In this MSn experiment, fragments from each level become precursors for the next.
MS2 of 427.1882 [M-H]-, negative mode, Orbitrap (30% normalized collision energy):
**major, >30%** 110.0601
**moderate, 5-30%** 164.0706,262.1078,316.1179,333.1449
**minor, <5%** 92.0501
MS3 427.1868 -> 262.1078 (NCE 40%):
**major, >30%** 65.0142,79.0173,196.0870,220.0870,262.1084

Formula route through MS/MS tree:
C24H23N6O2- -(C9H11NO2)-> C15H12N5-
formula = C24H24N6O2
smiles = Cc1ccc(CNC(=O)CCc2nnc3c4cc(-c5ccc(C)c(C)c5)nn4ccn23)o1
